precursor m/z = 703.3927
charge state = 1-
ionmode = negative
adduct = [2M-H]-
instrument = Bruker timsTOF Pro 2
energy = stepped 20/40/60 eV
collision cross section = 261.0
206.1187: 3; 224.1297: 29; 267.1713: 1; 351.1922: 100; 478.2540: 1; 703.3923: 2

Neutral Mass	352.1998
Formula	C18H28N2O5
Smiles	O=C(O)CC1CN(C(=O)C2CC(=O)N(C3CCCCCC3)C2)CCO1
Name	2-[4-(1-cycloheptyl-5-oxopyrrolidine-3-carbonyl)morpholin-2-yl]acetic acid
